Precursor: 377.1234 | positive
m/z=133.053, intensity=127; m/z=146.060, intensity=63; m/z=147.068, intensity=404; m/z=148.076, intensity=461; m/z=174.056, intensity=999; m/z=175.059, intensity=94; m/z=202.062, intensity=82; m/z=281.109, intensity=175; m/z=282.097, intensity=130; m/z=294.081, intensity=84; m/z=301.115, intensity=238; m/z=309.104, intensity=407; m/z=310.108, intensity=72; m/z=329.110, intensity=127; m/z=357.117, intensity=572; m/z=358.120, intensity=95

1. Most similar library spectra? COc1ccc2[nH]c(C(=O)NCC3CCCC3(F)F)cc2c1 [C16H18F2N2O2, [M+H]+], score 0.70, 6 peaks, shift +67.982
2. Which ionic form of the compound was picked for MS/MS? [M+H]+
3. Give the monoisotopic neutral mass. 376.1147
4. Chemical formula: C18H15F3N4O2
5. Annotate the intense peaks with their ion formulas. 357.117 C18H15F2N4O2+, 202.062 C10H8N3O2+
6. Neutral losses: FH (hydrogen fluoride) to 357.117
7. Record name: N-[2,2-difluoro-2-(3-fluorophenyl)ethyl]-1-(3-methoxyphenyl)-1H-1,2,3-triazole-4-carboxamide
8. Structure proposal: COc1cccc(-n2cc(C(=O)NCC(F)(F)c3cccc(F)c3)nn2)c1
9. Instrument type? Bruker timsTOF Pro 2
10. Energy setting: 20 eV
